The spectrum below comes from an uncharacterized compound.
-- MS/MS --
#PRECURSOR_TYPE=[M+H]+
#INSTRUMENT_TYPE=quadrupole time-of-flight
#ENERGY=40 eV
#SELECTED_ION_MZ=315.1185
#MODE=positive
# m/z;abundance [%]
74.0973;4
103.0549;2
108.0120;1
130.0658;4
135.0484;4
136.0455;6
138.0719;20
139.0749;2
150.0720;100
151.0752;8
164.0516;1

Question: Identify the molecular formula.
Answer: C14H19FN2O3S
Question: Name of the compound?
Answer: N,N-diethyl-2-(7-fluoro-2,3-dihydro-1H-indol-1-yl)-2-oxoethane-1-sulfonamide
Question: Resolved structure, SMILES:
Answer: CCN(CC)S(=O)(=O)CC(=O)N1CCc2cccc(F)c21
